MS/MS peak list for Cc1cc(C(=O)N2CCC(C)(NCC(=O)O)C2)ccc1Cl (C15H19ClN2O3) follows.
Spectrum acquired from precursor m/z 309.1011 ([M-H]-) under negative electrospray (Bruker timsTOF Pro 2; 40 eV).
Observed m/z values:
MZ,rel_int,Ion
125.016,1.00,C7H6Cl-
229.135,0.66,C14H17N2O-
168.022,0.43,C8H7ClNO-
234.066,0.40,C13H13ClNO-
194.039,0.35,
309.102,0.34,C15H18ClN2O3-
200.108,0.27,C13H14NO-
182.039,0.20,C9H9ClNO-
CCS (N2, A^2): 243.7
